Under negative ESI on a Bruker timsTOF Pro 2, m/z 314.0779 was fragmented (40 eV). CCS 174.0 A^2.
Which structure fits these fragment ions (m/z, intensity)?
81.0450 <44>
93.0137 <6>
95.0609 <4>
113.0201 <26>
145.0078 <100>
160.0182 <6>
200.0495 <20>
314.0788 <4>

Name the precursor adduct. [M-H]-. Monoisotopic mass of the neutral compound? 315.0853. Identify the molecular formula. C13H15F2N3O2S. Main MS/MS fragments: 145.0078 C4H5N2O2S-; 113.0201 C6H3F2-; 81.0450 C4H5N2-. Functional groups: sulfonamide, benzene ring, pyrazole, aryl fluoride. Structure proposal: Cn1nccc1S(=O)(=O)NC(C)(C)c1ccc(F)c(F)c1.
